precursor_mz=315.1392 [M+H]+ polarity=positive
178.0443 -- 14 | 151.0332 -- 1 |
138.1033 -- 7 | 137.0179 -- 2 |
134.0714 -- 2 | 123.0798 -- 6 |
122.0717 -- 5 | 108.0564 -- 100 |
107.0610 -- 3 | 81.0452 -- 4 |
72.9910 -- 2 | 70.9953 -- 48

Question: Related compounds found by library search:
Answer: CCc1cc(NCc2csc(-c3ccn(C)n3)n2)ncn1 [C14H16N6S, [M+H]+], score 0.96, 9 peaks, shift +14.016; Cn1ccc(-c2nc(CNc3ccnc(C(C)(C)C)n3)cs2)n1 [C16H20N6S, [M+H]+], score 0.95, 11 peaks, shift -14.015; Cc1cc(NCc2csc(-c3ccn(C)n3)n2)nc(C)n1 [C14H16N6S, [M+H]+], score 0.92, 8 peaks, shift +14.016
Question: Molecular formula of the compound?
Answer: C15H18N6S
Question: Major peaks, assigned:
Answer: 178.0443 C8H8N3S+, 138.1033 C7H12N3+, 123.0798 C6H9N3+, 122.0717 C6H8N3+, 108.0564 C5H6N3+
Question: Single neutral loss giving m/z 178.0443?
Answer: C7H11N3
Question: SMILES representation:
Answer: CC(C)c1cc(NCc2csc(-c3ccn(C)n3)n2)ncn1
Question: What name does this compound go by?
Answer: N-{[2-(1-methyl-1H-pyrazol-3-yl)-1,3-thiazol-4-yl]methyl}-6-(propan-2-yl)pyrimidin-4-amine
Question: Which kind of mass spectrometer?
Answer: Bruker timsTOF Pro 2
Question: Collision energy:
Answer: 60 eV
Question: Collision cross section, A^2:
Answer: 177.1
